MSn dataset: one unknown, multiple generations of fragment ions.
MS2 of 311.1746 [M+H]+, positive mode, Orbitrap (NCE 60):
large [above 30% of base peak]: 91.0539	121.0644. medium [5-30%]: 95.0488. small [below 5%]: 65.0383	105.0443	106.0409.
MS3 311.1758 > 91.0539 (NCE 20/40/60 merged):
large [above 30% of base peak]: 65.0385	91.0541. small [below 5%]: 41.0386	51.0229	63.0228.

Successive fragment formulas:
C19H23N2O2+ -(C12H16N2O2)-> C7H7+
formula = C19H22N2O2
smiles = COc1cccc(CN2CCN(Cc3ccccc3)C(=O)C2)c1
